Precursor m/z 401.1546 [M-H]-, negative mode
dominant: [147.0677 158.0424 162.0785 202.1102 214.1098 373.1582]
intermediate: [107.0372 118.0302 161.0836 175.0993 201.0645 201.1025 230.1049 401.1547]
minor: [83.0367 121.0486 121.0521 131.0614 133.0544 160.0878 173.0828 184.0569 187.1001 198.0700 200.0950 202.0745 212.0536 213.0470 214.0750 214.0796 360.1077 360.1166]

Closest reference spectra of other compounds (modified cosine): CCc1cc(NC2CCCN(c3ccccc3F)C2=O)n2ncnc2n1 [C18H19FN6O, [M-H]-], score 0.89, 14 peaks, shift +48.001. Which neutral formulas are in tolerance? C14H32ClN4O3PS (-0.6 ppm), C19H20F2N6O2 (+0.7 ppm), C18H30ClF3O2S (+2.9 ppm), C14H31N2O7PS (+7.3 ppm); 131 CHNOPSFCl formulas within 10 ppm. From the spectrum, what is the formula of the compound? C19H20F2N6O2. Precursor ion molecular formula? C19H19F2N6O2-. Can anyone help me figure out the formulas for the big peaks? 373.1582 C18H19F2N6O-; 202.1102 C10H12N5-; 158.0424 C7H6F2NO-. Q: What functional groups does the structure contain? lactam; benzene ring; pyrimidine. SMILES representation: c1cc(N2CCCC(Nc3cc(CC)nc4ncnn34)C2=O)ccc1OC(F)F. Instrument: Bruker timsTOF Pro 2. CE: 40 eV. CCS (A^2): 210.1.
